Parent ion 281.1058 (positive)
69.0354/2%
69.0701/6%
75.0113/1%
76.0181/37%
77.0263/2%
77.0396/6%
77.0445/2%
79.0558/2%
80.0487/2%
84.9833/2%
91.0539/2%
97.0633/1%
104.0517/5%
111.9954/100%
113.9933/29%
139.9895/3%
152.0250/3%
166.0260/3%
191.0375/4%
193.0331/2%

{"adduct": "[M+H]+", "formula": "C14H17ClN2O2", "smiles": "C(C)(=O)Nc1cc(Cl)ccc1C(=O)N1CCCCC1", "instrument": "Bruker timsTOF Pro 2", "collision_energy": "60 eV", "ccs": "161.4"}
